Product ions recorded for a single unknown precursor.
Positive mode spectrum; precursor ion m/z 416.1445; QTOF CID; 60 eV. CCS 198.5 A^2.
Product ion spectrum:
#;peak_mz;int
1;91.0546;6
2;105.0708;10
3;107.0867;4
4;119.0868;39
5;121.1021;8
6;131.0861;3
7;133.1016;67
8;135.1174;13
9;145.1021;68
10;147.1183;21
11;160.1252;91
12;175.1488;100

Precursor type [M+Na]+; M(neutral) = 416.1445 - 22.9892 = 393.1553 Da.
Accurate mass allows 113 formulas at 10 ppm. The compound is C19H27N3O2S2 (+2.1 ppm, 8 rings plus double bonds).
Major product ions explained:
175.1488 C13H19+, loss of C6H8N3NaO2S2
160.1252 C12H16+, loss of C7H11N3NaO2S2
147.1183 C11H15+, loss of C8H12N3NaO2S2
145.1021 C11H13+, loss of C8H14N3NaO2S2
119.0868 C9H11+, loss of C10H16N3NaO2S2
The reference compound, Cc1cc(C(C)(C)C)cc(C)c1CS(=O)(=O)c1nnc(N2CCCC2)s1, has the formula C19H27N3O2S2.
